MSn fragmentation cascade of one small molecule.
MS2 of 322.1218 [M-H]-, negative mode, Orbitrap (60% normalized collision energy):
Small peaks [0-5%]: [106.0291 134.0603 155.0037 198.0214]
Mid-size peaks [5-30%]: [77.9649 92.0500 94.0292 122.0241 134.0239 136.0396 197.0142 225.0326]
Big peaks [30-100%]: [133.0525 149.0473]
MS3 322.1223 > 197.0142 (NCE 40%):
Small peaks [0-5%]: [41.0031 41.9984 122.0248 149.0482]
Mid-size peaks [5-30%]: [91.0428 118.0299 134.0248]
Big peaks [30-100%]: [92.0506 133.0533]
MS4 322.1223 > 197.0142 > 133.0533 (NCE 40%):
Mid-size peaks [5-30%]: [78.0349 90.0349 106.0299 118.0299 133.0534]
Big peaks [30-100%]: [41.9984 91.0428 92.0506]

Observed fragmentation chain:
C15H20N3O3S- -(C7H13N2)-> C8H7NO3S- -(O2S)-> C8H7NO-
What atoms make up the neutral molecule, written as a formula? C15H21N3O3S. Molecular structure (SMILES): CC(=O)Nc1ccc(S(=O)(=O)N2CC(N3CCCC3)C2)cc1.
